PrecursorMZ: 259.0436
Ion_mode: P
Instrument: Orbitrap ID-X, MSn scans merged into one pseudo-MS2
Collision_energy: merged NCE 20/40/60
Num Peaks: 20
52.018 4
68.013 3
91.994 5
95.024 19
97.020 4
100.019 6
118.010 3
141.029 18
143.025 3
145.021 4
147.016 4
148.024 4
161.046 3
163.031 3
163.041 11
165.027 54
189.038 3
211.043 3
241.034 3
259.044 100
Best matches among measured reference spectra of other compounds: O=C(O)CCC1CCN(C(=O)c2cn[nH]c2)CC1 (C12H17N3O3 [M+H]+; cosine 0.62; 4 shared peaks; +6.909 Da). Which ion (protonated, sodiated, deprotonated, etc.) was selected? [M+H]+. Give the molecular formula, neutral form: C9H5F3N4O2. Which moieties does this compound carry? carboxylic acid, pyrazole, pyrimidine, trifluoromethyl. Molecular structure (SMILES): O=C(O)c1ccn(-c2nccc(C(F)(F)F)n2)n1.
